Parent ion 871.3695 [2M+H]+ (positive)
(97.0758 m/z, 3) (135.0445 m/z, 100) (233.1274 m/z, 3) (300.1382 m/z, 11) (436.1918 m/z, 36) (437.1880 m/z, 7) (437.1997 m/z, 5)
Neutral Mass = 435.1828
Formula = C21H29N3O5S
Name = 2-{4-[(1,3-dioxaindan-5-yl)methyl]piperazin-1-yl}-N-cyclopropyl-N-(1,1-dioxo-1lambda6-thiolan-3-yl)acetamide
Smiles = O=C(CN1CCN(Cc2ccc3c(c2)OCO3)CC1)N(C1CC1)C1CCS(=O)(=O)C1
Instrument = Bruker timsTOF Pro 2
Collision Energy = 60 eV
Ccs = 279.8
